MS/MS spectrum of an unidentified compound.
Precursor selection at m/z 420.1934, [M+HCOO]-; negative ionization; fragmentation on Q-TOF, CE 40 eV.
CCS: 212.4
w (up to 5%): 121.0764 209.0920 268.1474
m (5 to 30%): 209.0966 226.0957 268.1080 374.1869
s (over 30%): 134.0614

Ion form [M+HCOO]-; neutral M computed as 420.1934 - 44.9982 = 375.1952.
Of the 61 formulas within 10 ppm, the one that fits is C23H25N3O2 (+1.4 ppm, RDBE 13).
So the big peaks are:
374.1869 C23H24N3O2-, loss of formic acid from the adduct (CH2O2)
268.1474 C16H18N3O-, loss of C8H8O3
268.1080 C15H14N3O2-, loss of C9H12O2
209.0966 C15H13O-, loss of C9H13N3O3
134.0614 C8H8NO-, loss of C16H18N2O3
121.0764 C7H9N2-, loss of C17H17NO4
The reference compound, CC(NC(=O)C1CC1c1cnn(C)c1)c1cccc(OCc2ccccc2)c1, has the formula C23H25N3O2.
